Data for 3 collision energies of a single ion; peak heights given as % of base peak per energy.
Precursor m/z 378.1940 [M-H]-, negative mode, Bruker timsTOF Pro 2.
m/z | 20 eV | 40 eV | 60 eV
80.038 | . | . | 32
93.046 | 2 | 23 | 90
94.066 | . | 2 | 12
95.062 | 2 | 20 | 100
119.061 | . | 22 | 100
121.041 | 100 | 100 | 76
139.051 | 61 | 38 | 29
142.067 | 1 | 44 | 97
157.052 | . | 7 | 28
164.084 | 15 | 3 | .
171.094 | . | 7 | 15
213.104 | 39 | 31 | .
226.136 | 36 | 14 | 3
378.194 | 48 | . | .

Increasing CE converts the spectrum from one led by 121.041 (C6H5N2O-) to one led by 119.061 (C7H7N2-).
Product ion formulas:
226.136 C14H16N3-, 213.104 C13H13N2O-, 171.094 C11H11N2-, 164.084 C8H10N3O-, 142.067 C10H8N-, 121.041 C6H5N2O-, 119.061 C7H7N2-, 95.062 C5H7N2-
Deduce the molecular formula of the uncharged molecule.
C21H25N5O2
Give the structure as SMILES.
Cc1nn(-c2ccccc2)c(C)c1C1COCCN1C(=O)CCc1ncc[nH]1
